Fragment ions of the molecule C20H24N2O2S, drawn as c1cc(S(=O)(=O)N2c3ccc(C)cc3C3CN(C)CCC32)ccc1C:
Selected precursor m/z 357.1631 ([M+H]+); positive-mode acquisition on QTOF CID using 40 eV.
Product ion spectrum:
<pre>
mz:133.089 int:95 "C9H11N+",
mz:144.081 int:85 "C10H10N+",
mz:158.097 int:100 "C11H12N+",
mz:159.103 int:61 "C11H13N+",
mz:171.105 int:30 "C12H13N+",
mz:172.112 int:47 "C12H14N+",
mz:187.123 int:90 "C12H15N2+",
mz:202.146 int:76 "C13H18N2+"
</pre>
